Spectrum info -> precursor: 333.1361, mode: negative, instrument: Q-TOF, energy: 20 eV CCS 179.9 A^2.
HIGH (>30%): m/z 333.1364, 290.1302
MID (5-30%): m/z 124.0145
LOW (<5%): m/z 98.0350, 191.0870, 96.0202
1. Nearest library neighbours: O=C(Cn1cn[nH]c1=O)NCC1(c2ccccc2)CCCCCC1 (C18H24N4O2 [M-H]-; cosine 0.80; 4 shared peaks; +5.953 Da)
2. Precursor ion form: [M-H]-
3. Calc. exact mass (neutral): 334.1430
4. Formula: C19H18N4O2
5. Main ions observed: 124.0145 C4H2N3O2-
6. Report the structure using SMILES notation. c1ccccc1C1CN(C(=O)Cn2cn[nH]c2=O)Cc2ccccc21
